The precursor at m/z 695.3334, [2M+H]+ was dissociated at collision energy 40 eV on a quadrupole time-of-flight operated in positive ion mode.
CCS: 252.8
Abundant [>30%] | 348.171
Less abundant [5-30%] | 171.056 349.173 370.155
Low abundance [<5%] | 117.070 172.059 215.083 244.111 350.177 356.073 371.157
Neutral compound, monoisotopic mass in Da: 347.1634. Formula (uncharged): C21H21N3O2. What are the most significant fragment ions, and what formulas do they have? 348.171 C21H22N3O2+, 215.083 C12H11N2O2+, 171.056 C10H7N2O+. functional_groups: amide; benzene ring; morpholine; pyrazole. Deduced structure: O=C(c1cccc(-n2cccn2)c1)N1CCOC(Cc2ccccc2)C1.
